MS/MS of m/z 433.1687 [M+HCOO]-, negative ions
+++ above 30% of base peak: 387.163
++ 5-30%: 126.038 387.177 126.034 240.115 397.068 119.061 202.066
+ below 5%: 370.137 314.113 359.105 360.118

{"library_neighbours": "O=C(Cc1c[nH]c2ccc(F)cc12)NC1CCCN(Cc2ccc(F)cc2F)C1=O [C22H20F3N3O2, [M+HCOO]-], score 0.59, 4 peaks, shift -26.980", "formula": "C20H22F2N4O2", "smiles": "C1CCCc2c(C(=O)NC3CCCN(Cc4ccc(F)cc4F)C3=O)cnn21", "name": "N-{1-[(2,4-difluorophenyl)methyl]-2-oxopiperidin-3-yl}-4H,5H,6H,7H-pyrazolo[1,5-a]pyridine-3-carboxamide", "instrument": "Bruker timsTOF Pro 2", "collision_energy": "stepped 20/40/60 eV", "ccs": "200.2"}
